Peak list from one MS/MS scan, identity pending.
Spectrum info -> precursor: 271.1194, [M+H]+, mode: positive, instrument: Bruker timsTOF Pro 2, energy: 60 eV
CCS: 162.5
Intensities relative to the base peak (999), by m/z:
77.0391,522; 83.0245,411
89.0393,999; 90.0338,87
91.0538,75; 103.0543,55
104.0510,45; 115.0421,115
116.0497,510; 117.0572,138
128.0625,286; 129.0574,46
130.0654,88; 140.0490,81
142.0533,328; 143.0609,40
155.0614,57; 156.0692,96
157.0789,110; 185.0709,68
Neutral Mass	270.1117
Fragments	156.0692 C10H8N2+, 155.0614 C10H7N2+, 143.0609 C9H7N2+, 142.0533 C9H6N2+, 140.0490 C10H6N+, 83.0245 C3H3N2O+, 77.0391 C6H5+
Formula	C14H14N4O2
Groups	methoxy; benzene ring; pyrazole
Smiles	COCc1noc(-c2cc(C)n(-c3ccccc3)n2)n1
Name	3-(methoxymethyl)-5-(5-methyl-1-phenyl-1H-pyrazol-3-yl)-1,2,4-oxadiazole
